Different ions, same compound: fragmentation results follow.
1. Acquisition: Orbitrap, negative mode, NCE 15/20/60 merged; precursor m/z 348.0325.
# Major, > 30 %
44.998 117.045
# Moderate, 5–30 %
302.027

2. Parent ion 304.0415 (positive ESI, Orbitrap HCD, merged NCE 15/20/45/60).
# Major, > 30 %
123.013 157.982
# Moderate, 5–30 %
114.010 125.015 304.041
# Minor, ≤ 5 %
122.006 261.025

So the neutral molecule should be 303.0343 from 348.0325 as [M+HCOO]-; 303.0342 from 304.0415 as [M+H]+.
1. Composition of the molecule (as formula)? C13H10ClN5S
2. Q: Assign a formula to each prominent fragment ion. from the [M+HCOO]- precursor, 302.027 C13H9ClN5S-
3. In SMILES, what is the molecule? Nc1ccc(Sc2nnnn2-c2ccccc2)c(Cl)c1
4. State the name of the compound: 3-Chloro-4-(1-phenyl-1H-tetrazol-5-ylsulfanyl)-phenylamine
